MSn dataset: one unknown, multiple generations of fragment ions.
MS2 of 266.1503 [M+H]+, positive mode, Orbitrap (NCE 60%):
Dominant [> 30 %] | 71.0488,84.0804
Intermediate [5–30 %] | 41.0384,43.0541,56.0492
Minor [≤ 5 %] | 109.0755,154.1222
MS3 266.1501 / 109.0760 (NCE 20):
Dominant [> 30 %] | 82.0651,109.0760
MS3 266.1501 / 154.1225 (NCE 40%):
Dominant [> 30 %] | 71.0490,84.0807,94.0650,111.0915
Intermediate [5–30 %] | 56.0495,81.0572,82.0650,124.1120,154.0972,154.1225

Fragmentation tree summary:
C13H20N3O3+, minus C7H11NO3 gives C6H9N2+
C13H20N3O3+, minus C4H4N2O2 gives C9H16NO+
Proposed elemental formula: C13H19N3O3
Best-matching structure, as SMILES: C1COC(C(=O)N2CCCCC2c2noc(C)n2)C1
